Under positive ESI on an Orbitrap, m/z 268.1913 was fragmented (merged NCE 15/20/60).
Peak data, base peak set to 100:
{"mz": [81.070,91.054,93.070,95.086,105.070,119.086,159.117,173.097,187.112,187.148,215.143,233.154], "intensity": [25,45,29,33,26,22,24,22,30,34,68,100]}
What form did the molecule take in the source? [M+NH4]+. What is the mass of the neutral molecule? 250.1569. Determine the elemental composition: C15H22O3. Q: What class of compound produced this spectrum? Lipids and lipid-like molecules > Prenol lipids > Terpene lactones. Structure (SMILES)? C=CC(C)(O)CCC=C(C)C1CC=C(C)C(=O)O1.
